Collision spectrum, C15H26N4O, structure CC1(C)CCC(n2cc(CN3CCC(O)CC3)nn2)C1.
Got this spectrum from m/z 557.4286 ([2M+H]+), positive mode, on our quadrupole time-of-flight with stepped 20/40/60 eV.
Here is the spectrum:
(68.0508,2) C4H6N+ | (94.0664,3) C6H8N+ | (114.0935,5) C6H12NO+ | (122.0976,3) | (135.0930,2) C8H11N2+ | (150.1280,22) | (251.2117,15) | (279.2184,100) C15H27N4O+
Ion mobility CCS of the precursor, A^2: 246.1
